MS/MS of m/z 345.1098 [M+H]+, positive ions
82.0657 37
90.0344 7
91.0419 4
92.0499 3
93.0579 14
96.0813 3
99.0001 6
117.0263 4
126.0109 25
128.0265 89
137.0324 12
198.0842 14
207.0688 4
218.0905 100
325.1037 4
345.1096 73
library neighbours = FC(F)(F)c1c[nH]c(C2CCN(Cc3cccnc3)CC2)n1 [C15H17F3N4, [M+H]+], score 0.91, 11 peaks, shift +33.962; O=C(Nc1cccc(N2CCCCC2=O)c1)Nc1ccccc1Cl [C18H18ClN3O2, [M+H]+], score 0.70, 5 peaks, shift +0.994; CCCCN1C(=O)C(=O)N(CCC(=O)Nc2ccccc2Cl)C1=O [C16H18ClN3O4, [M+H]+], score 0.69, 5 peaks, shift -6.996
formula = C15H16ClF3N4
smiles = FC(F)(F)c1cnc(C2CCN(Cc3cncc(Cl)c3)CC2)[nH]1
instrument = Bruker timsTOF Pro 2
collision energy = 20/40/60 eV combined
ccs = 173.8
